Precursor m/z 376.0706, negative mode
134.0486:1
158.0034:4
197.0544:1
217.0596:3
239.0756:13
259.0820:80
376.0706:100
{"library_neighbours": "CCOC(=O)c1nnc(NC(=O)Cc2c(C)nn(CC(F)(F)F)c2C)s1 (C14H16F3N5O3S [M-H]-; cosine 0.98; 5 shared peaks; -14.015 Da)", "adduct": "[M-H]-", "candidate_formulas": "C13H14F3N5O3S (+2.5 ppm), C20H15ClF3NO (-4.1 ppm), C20H18Cl2FNO (+7.8 ppm); 142 CHNOPSFCl formulas within 10 ppm", "formula": "C13H14F3N5O3S", "precursor_ion": "C13H13F3N5O3S-", "groups": "ester, amide, methoxy, pyrazole, trifluoromethyl", "smiles": "c1(C)nn(CC(F)(F)F)c(C)c1CC(=O)Nc1nc(C(=O)OC)ns1", "instrument": "Bruker timsTOF Pro 2", "collision_energy": "stepped 20/40/60 eV", "ccs": "188.7"}
